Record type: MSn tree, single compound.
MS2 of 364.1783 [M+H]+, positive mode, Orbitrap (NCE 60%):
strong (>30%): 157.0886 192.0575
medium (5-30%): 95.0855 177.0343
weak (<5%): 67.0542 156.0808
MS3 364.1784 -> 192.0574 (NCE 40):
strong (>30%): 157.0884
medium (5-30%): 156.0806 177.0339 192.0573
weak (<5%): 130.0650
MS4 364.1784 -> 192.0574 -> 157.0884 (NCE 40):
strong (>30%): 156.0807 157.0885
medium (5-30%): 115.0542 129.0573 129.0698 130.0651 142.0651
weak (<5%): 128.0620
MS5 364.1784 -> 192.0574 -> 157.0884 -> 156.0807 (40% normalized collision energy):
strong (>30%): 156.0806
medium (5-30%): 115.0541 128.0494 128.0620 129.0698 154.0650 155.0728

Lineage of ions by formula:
C19H27ClN3O2+ -(C8H16N2O2)-> C11H11ClN+ -(Cl)-> C11H11N+ -(H)-> C11H10N+
- Composition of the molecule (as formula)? C19H26ClN3O2
- Elucidated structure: Cn1cc(CCNC(=O)NC2CCC(CO)CC2)c2ccc(Cl)cc21
